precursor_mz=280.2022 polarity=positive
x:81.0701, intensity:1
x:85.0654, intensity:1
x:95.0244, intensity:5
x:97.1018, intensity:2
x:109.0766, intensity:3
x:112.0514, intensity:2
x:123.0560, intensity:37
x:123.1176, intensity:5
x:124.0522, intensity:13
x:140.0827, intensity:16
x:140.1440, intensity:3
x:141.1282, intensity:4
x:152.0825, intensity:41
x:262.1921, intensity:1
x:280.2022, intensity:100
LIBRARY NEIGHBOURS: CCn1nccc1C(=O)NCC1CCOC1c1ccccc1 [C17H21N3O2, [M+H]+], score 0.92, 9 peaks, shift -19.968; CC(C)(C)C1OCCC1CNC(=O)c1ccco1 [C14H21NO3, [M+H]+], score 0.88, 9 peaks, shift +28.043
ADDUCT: [M+H]+
FORMULA: C15H25N3O2
NAME: N-{[(2S,3R)-2-tert-butyloxolan-3-yl]methyl}-1-ethyl-1H-pyrazole-5-carboxamide
SMILES: CCn1nccc1C(=O)NCC1CCOC1C(C)(C)C
INSTRUMENT: Bruker timsTOF Pro 2
COLLISION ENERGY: 20 eV
CCS: 173.6
